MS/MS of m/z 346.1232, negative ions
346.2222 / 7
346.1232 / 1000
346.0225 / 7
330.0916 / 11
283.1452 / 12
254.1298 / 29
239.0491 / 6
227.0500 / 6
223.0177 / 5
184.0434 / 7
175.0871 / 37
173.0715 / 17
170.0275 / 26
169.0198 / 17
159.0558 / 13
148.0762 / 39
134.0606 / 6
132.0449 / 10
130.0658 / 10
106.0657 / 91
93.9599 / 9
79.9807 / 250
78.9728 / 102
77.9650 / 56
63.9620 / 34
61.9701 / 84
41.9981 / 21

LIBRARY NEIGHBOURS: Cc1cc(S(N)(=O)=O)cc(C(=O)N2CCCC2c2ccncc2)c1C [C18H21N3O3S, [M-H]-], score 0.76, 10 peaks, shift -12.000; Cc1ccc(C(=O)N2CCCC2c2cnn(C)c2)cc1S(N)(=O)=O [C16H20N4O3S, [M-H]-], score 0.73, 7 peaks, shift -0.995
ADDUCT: [M-H]-
CANDIDATE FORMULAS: C17H21N3O3S (+0.3 ppm), C17H18F5NO (-1.1 ppm), C11H22N7O2PS (+3.3 ppm), C10H24ClFN5O3P (+4.4 ppm); 38 CHNOPSFCl formulas within 5 ppm
FORMULA: C17H21N3O3S
FRAGMENTS: 175.0871 C10H11N2O-, 148.0762 C9H10NO-, 106.0657 C7H8N-, 79.9807 H2NO2S-, 78.9728 HNO2S-, 77.9650 NO2S-, 63.9620 O2S-, 61.9701 NOS-
SMILES: Cc1c(C(=O)N2CCCC2c2cccn2C)cccc1S(N)(=O)=O
INSTRUMENT: Orbitrap ID-X
COLLISION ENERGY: stepped or merged NCE 20/45/60
